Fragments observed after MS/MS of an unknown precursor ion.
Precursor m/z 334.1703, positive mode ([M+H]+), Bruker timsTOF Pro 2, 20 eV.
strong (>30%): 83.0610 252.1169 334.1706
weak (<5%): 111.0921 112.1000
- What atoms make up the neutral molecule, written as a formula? C16H23N5OS
- Elucidated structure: CCc1ncsc1C(=O)N1CCN(CC)C(c2nccn2C)C1
